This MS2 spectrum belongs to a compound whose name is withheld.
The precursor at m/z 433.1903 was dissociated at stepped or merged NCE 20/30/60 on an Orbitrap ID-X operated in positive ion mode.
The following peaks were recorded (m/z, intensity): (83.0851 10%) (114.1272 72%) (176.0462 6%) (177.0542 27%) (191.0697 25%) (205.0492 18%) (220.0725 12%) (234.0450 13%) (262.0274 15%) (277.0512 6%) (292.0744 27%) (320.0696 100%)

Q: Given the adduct [M+H]+, what is the neutral mass? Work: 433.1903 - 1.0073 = 432.1830 Da.
Formula: C21H28N4O4S, -0.2 ppm, RDBE 10 (one of 84 candidates at 5 ppm).
Proposed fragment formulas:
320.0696 C14H14N3O4S+, loss of C7H15N
292.0744 C13H14N3O3S+, loss of C8H15NO
191.0697 C11H11O3+, loss of C10H18N4OS
177.0542 C10H9O3+, loss of C11H20N4OS
114.1272 C7H16N+, loss of C14H13N3O4S
83.0851 C6H11+, loss of C15H18N4O4S
With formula C21H28N4O4S, the structure that explains the spectrum is COc1ccc(C(c2sc3ncnn3c2O)N(C)C2CCCCC2)c(OC)c1OC.
